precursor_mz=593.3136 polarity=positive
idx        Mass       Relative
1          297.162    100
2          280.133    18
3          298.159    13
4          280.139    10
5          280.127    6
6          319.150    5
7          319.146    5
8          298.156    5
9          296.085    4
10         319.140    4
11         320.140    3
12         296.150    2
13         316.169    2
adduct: [2M+H]+
formula: C18H20N2O2
precursor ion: C36H41N4O4+
fragments: 280.133 C18H18NO2+
name: 2-methyl-5-(4-phenylbutanamido)benzamide
smiles: Cc1ccc(NC(=O)CCCc2ccccc2)cc1C(N)=O
instrument: Bruker timsTOF Pro 2
collision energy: 20 eV
ccs: 240.4
